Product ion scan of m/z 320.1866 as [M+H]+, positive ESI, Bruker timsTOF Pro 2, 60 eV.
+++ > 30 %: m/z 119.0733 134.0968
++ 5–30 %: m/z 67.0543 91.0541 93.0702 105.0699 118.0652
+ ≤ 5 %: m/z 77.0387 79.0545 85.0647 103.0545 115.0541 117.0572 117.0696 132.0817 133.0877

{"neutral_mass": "319.1784", "fragments": "134.0968 C9H12N+; 119.0733 C8H9N+; 118.0652 C8H8N+; 105.0699 C8H9+; 93.0702 C7H9+; 91.0541 C7H7+; 85.0647 C5H9O+; 67.0543 C5H7+", "diagnostic_ions": "91.0541 = benzyl/tropylium", "formula": "C18H25NO4", "smiles": "CCOC(=O)C(Cc1ccccc1)N(C)C(=O)C1CCOCC1"}
